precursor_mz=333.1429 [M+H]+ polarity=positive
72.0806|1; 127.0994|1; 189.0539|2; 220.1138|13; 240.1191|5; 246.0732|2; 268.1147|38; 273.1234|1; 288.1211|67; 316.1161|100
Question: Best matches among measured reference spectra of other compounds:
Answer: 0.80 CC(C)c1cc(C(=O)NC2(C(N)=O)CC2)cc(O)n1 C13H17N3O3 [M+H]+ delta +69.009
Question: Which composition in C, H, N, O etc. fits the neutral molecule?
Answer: C15H19F3N2O3
Question: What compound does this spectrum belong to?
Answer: 2,2-dimethyl-3-{2-[2-(trifluoromethyl)phenoxy]propanamido}propanamide
Question: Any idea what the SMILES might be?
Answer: CC(Oc1ccccc1C(F)(F)F)C(=O)NCC(C)(C)C(N)=O
Question: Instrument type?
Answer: Bruker timsTOF Pro 2
Question: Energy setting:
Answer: 20 eV
Question: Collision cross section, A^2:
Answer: 169.9
